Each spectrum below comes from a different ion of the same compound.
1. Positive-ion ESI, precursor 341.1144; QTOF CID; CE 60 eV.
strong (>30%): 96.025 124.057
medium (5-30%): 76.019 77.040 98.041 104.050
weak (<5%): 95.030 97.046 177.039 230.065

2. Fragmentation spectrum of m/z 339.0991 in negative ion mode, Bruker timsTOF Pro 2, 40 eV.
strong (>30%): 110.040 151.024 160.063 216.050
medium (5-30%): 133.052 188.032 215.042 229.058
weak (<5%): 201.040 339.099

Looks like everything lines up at 340.1071 from 341.1144 as [M+H]+; 340.1064 from 339.0991 as [M-H]- neutral.
{"formula": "C14H12F4N6", "fragments": "from the [M+H]+ precursor, 124.057 C7H7FN+; 104.050 C7H6N+; 98.041 C5H5FN+; 96.025 C5H3FN+; 76.019 C5H2N+", "smiles": "Cc1cc(NCCc2ccc(F)cn2)n2nc(C(F)(F)F)nc2n1"}
